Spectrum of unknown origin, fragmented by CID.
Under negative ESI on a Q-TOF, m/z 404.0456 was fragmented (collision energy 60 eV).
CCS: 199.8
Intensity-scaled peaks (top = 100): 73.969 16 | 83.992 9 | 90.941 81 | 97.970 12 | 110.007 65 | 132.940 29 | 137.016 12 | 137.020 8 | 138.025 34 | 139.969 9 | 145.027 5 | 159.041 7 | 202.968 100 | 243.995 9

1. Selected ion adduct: [M-H]-
2. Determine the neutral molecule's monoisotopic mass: 405.0526
3. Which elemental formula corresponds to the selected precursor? C16H14ClF3N3O2S-
4. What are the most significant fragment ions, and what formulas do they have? 243.995 C8H7ClN3O2S-, 202.968 C6H4ClN2O2S-, 145.027 C7H4F3-, 132.940 C3ClNOS-, 97.970 C3NOS-
5. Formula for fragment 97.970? C3NOS-
6. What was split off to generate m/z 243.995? C8H7F3
7. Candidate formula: C16H15ClF3N3O2S
8. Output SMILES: O=C(NC1CCN(Cc2ccc(C(F)(F)F)cc2)C1)c1snc(O)c1Cl
